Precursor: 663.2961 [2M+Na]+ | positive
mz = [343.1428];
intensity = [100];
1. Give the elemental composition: C17H21FN2O3
2. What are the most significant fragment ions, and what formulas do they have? 343.1428 C17H21FN2NaO3+
3. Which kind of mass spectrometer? Bruker timsTOF Pro 2
4. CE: 40 eV
5. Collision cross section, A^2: 241.9
